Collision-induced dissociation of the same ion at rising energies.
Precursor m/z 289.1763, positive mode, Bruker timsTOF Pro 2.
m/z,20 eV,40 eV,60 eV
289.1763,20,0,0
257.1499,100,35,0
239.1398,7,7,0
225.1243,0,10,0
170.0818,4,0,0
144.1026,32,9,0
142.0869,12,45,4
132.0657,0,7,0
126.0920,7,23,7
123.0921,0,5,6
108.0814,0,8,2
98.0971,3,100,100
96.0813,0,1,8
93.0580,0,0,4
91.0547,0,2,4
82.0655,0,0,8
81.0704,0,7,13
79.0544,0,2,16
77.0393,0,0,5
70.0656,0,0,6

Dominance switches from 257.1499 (C12H21N2O4+) to 98.0971 (C6H12N+) across the collision energy range.
{"adduct": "[M+H]+", "formula": "C13H24N2O5", "smiles": "COCC(COC)NC(=O)N1CCC(C)C(C(=O)O)C1", "name": "1-[(1,3-dimethoxypropan-2-yl)carbamoyl]-4-methylpiperidine-3-carboxylic acid"}
